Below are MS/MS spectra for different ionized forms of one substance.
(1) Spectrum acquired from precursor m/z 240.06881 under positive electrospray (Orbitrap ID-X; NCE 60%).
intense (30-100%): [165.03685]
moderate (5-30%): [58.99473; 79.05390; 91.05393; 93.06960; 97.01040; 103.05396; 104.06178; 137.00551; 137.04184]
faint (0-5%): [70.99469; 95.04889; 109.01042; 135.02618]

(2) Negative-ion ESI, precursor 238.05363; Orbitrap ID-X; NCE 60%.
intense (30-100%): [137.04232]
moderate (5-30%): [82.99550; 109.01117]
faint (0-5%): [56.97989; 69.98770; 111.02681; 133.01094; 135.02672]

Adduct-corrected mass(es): 239.0615 from 240.06881 as [M+H]+, 239.0609 from 238.05363 as [M-H]-.
MolecularFormula: C11H13NO3S. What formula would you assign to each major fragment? from the [M+H]+ precursor, 165.03685 C9H9OS+, 137.04184 C8H9S+, 137.00551 C7H5OS+, 109.01042 C6H5S+, 97.01040 C5H5S+. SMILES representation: O=C(O)CNC(=O)c1cc2c(s1)CCCC2.
